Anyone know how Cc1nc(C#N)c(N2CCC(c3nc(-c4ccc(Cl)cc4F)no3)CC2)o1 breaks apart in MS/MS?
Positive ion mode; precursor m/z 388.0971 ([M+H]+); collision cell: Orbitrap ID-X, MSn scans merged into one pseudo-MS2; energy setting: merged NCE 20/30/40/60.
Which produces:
79.029,50 = C4H3N2+;
84.081,45 = C5H10N+;
107.024,39 = C5H3N2O+;
112.076,30;
121.076,20 = C7H9N2+;
183.012,19 = C8H5ClFN2+;
190.097,100 = C10H12N3O+;
218.092,43 = C11H12N3O2+
